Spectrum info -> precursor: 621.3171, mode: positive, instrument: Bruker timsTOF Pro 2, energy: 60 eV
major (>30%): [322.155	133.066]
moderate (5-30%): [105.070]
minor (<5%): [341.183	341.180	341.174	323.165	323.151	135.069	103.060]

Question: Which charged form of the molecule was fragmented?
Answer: [2M+Na]+
Question: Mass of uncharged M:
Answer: 299.1634
Question: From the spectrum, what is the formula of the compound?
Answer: C17H21N3O2
Question: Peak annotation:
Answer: 133.066 C9H9O+; 105.070 C8H9+
Question: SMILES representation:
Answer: Cc1ccc(C)c(C(=O)NC(C)(c2noc(C)n2)C2CC2)c1
